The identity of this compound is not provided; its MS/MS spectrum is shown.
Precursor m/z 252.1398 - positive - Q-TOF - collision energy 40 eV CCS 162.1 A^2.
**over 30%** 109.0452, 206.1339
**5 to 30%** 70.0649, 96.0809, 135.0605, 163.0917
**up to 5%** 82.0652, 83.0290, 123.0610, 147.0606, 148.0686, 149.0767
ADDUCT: [M+H]+
NEUTRAL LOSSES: CH2O2 (formic acid (or H2O + CO)) to 206.1339
FORMULA: C14H18FNO2
SMILES: O=C(O)CN1CCC(Cc2ccc(F)cc2)CC1
NAME: 2-{4-[(4-fluorophenyl)methyl]piperidin-1-yl}acetic acid
